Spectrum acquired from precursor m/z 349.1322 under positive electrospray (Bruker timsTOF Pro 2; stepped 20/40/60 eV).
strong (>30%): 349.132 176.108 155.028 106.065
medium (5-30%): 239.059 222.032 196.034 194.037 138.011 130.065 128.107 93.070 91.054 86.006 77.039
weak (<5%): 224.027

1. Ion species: [M+H]+
2. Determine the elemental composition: C18H21ClN2O3
3. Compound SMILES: O=C1C(C(=O)N2C3CCC2CC(O)C3)CCN1c1cccc(Cl)c1
4. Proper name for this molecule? 1-(3-chlorophenyl)-3-{3-hydroxy-8-azabicyclo[3.2.1]octane-8-carbonyl}pyrrolidin-2-one
